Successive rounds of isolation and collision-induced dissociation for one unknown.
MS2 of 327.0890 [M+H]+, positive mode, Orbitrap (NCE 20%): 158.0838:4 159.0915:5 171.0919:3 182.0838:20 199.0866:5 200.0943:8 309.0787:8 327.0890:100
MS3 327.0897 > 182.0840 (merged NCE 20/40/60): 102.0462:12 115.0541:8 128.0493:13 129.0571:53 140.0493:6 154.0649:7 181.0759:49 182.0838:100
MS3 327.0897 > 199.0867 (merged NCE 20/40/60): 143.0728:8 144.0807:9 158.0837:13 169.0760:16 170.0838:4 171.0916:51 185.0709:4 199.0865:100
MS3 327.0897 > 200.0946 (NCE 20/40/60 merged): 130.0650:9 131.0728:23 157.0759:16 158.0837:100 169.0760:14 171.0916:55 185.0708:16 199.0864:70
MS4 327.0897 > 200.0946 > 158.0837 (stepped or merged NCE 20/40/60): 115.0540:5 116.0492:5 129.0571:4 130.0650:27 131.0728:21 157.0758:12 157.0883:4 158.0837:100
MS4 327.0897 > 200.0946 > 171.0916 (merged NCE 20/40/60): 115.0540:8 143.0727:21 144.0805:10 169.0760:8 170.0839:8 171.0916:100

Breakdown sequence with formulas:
C18H16ClN2O2+ -(C6H6ClO2)-> C12H10N2+
C18H16ClN2O2+ -(C6H5ClO)-> C12H11N2O+
C18H16ClN2O2+ -(C6H4ClO)-> C12H12N2O+ -(C2H2O)-> C10H10N2+
C18H16ClN2O2+ -(C6H4ClO)-> C12H12N2O+ -(CHO)-> C11H11N2+
formula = C18H15ClN2O2
name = 2-(2-chlorophenoxy)-N-(2-methylquinolin-8-yl)acetamide
smiles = Cc1ccc2cccc(NC(=O)COc3ccccc3Cl)c2n1
